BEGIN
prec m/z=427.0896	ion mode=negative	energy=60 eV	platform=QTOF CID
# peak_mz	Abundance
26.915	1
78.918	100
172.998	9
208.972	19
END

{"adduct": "[M-H]-", "formula": "C19H21BrN6O", "fragments": "208.972 C8H6BrN2-, 78.918 Br-", "smiles": "Cc1nc2ccc(Br)cn2c1C(=O)N1CCCC(c2n[nH]c(C3CC3)n2)C1"}
